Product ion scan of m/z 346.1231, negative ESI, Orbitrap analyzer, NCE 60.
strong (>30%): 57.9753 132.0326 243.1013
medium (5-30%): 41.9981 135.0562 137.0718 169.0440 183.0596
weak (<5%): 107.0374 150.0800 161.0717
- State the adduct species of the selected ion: [M-H]-
- Anyone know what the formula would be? C17H21N3O3S
- Annotated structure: CCCc1cc(=O)nc(SCC(=O)Nc2ccc(OCC)cc2)[nH]1
